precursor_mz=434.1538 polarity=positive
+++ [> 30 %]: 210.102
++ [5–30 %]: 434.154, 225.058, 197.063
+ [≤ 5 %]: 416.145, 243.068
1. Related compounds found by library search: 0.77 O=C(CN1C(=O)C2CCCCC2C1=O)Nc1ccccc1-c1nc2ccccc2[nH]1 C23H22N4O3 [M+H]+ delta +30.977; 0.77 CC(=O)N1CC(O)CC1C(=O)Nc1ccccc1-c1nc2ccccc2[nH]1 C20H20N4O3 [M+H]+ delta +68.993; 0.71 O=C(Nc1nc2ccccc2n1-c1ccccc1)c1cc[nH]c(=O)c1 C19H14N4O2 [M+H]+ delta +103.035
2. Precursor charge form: [M+H]+
3. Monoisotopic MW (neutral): 433.1460
4. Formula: C24H23N3O3S
5. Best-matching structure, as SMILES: Cc1ccc(S(=O)(=O)CCCC(=O)Nc2ccccc2-c2nc3ccccc3[nH]2)cc1
6. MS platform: Orbitrap ID-X
7. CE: NCE 30%
